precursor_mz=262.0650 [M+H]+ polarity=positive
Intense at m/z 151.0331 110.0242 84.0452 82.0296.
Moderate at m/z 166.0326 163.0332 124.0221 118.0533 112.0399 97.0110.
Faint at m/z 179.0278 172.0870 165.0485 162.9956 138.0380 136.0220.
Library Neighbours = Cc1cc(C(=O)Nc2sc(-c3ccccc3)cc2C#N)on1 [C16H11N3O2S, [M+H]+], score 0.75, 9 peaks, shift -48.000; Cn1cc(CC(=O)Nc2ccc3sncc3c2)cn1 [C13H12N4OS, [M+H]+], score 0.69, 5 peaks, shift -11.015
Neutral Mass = 261.0572
Candidate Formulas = C12H11N3O2S (+2.0 ppm), C9H9F6NO (-4.3 ppm), C9H10ClF2N5 (-6.0 ppm), C9H9F2N3O4 (+6.2 ppm); 32 CHNOPSFCl formulas within 10 ppm
Formula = C12H11N3O2S
Fragments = 163.0332 C8H7N2S+, 151.0331 C7H7N2S+, 136.0220 C7H6NS+, 124.0221 C6H6NS+, 112.0399 C5H6NO2+, 110.0242 C5H4NO2+, 84.0452 C4H6NO+, 82.0296 C4H4NO+
Smiles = Cc1cc(C(=O)Nc2sc(C)c(C)c2C#N)on1
Instrument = Bruker timsTOF Pro 2
Collision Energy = 40 eV
Ccs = 158.5
